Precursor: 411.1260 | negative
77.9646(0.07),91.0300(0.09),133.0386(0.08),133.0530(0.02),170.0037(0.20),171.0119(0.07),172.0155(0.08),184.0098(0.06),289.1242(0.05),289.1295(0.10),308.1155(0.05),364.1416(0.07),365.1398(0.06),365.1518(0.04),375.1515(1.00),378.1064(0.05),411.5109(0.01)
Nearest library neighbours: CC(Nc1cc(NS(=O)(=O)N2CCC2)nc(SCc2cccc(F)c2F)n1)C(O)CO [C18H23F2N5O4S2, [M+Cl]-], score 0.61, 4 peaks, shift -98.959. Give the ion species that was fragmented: [M+Cl]-. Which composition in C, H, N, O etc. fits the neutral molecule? C18H24N4O3S. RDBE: 9. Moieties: alcohol, tertiary amine, sulfonamide, benzene ring, pyridine, piperidine. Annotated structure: NS(=O)(=O)c1ccc(NCc2ccccc2CN2CCC(O)CC2)nc1. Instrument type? Bruker timsTOF Pro 2. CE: stepped 20/40/60 eV. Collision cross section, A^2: 196.9.
